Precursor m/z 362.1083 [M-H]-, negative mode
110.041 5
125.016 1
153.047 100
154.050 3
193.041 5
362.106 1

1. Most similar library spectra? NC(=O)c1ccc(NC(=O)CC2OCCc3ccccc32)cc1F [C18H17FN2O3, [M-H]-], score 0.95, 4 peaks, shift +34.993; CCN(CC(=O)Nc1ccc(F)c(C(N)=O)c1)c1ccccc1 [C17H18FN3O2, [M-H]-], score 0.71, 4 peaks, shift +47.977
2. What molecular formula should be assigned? C18H19ClFN3O2
3. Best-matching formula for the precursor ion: C18H18ClFN3O2-
4. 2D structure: CCN(CC(=O)Nc1ccc(F)c(C(N)=O)c1)Cc1ccc(Cl)cc1
5. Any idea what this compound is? 5-(2-{[(4-chlorophenyl)methyl](ethyl)amino}acetamido)-2-fluorobenzamide
6. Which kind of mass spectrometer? Bruker timsTOF Pro 2
7. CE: 40 eV
8. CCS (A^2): 191.5
